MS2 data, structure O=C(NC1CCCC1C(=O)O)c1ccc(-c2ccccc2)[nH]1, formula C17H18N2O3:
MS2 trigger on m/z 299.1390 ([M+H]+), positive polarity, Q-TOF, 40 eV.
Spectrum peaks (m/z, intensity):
1) [170.060,100]
2) [115.055,36]
3) [112.076,9]
4) [142.065,8]
5) [95.050,4]
6) [144.082,2]
Ion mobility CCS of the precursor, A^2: 173.4
